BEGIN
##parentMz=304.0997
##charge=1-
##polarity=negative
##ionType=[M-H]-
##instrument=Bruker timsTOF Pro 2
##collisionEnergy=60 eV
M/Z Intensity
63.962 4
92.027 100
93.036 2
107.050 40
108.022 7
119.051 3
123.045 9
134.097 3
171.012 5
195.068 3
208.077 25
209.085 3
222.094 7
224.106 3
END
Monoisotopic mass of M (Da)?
305.1086
Looking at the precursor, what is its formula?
C16H18NO3S-
The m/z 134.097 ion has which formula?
C9H12N-
Which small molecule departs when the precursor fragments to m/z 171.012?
C9H11N
What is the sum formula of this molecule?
C16H19NO3S
Any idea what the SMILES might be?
CCc1cccc(C)c1NS(=O)(=O)c1cccc(OC)c1
